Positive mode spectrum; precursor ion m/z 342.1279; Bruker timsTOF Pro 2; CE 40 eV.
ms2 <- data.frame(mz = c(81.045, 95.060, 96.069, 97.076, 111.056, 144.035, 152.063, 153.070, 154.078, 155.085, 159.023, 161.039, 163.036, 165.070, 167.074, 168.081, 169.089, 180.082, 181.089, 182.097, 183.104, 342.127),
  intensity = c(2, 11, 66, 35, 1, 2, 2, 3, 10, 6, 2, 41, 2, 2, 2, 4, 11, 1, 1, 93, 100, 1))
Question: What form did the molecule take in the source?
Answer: [M+H]+
Question: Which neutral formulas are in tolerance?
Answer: C18H19N3O2S (+2.4 ppm), C11H21F5NO3P (+7.9 ppm), C14H23Cl2F2N3 (-9.0 ppm); 66 CHNOPSFCl formulas within 10 ppm
Question: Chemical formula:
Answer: C18H19N3O2S
Question: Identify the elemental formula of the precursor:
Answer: C18H20N3O2S+
Question: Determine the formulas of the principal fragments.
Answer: 183.104 C13H13N+, 182.097 C13H12N+, 169.089 C12H11N+, 168.081 C12H10N+, 154.078 C12H10+, 97.076 C5H9N2+, 96.069 C5H8N2+, 95.060 C5H7N2+
Question: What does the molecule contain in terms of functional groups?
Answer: aniline nitrogen; sulfonamide; benzene ring; pyrazole
Question: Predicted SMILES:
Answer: Cc1n[nH]c(C)c1S(=O)(=O)N(C)c1ccc(-c2ccccc2)cc1
